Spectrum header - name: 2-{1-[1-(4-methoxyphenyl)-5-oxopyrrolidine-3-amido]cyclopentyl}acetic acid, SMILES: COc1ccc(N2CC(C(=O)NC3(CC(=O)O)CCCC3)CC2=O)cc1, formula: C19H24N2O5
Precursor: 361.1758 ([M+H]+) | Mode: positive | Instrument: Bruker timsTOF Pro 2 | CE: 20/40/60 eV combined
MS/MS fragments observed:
{"peaks": {"67.055": 2, "79.055": 2, "81.070": 6, "84.081": 3, "100.040": 4, "108.058": 6, "109.066": 12, "121.053": 7, "136.077": 100, "149.048": 3, "190.087": 4, "208.098": 2, "217.098": 11, "226.108": 4, "235.108": 14, "301.155": 3, "343.165": 3, "361.176": 30}}
Collision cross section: 189.2
